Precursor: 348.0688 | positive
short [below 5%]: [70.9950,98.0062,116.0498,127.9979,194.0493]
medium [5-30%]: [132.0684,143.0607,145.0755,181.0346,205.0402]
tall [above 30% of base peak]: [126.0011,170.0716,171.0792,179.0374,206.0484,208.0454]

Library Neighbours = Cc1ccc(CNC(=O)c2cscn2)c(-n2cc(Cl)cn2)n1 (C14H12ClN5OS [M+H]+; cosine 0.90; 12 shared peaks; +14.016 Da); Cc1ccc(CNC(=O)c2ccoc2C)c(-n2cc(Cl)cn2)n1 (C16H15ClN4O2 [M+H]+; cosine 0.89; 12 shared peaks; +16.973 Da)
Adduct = [M+H]+
Candidate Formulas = C11H15FN5O3PS (-0.6 ppm), C15H14ClN5OS (+2.2 ppm), C14H18ClNO5S (+6.1 ppm); 101 CHNOPSFCl formulas within 10 ppm
Formula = C15H14ClN5OS
Fragments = 206.0484 C10H9ClN3+, 170.0716 C10H8N3+, 126.0011 C5H4NOS+
Rdbe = 11
Smiles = c1(-n2cc(Cl)cn2)nc(C)ccc1CNC(=O)c1scnc1C
Instrument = Bruker timsTOF Pro 2
Collision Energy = 40 eV
Ccs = 180.6
